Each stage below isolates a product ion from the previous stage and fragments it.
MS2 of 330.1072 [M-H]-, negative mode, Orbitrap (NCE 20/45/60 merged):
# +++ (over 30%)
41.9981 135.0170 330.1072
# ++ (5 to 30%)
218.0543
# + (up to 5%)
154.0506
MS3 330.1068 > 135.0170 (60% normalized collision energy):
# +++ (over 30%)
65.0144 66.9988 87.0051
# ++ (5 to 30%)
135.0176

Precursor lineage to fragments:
C14H15F3N3O3- -(C10H13NO3)-> C4H2F3N2-
1. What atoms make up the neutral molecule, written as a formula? C14H16F3N3O3
2. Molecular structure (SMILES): O=C(NCC1(C(=O)O)CCC1)c1cc(C(F)(F)F)nn1C1CC1
